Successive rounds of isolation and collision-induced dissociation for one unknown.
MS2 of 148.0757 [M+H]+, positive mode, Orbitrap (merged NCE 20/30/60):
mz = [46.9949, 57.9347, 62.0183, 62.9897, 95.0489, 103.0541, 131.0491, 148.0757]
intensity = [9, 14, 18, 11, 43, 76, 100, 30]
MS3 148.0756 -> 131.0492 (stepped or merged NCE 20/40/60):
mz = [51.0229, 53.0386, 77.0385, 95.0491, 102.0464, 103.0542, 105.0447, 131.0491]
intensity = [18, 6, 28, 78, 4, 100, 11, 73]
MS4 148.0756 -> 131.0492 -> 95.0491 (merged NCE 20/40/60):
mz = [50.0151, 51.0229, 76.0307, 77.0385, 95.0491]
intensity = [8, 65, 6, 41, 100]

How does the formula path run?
C9H10NO+ -(H3N)-> C9H7O+ -(C3)-> C6H7O+
Formula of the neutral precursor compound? C9H9NO. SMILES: NC(=O)C=Cc1ccccc1. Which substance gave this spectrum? Cinnamamide. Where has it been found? Penstemon whippleanus.
